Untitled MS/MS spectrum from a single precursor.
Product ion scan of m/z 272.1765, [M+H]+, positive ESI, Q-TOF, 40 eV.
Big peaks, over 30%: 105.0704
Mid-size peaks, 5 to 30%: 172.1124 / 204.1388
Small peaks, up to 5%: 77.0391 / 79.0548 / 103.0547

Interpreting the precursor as [M+H]+ gives M = 272.1765 - 1.0073, i.e. 271.1692 Da.
10 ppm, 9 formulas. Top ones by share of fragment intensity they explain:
C13H22FN3O2 -1.4 ppm, 70%
C16H21N3O +2.8 ppm, 100%
C14H26NO2P -3.3 ppm, 70%
C9H18FN9 +8.5 ppm, 100%
C13H25N3OS -9.6 ppm, 70%
No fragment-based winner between C16H21N3O and C9H18FN9; C16H21N3O is assigned (+2.8 ppm, RDBE 8).
Fragment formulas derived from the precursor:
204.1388 C13H18NO+, loss of C3H4N2
172.1124 C12H14N+, loss of C4H8N2O
105.0704 C8H9+, loss of C8H13N3O
103.0547 C8H7+, loss of C8H15N3O
79.0548 C6H7+, loss of C10H15N3O
Assigned: 2-[(4R)-4-methoxy-1-(2-phenylethyl)pyrrolidin-2-yl]-1H-imidazole / C16H21N3O / COC1CC(c2ncc[nH]2)N(CCc2ccccc2)C1
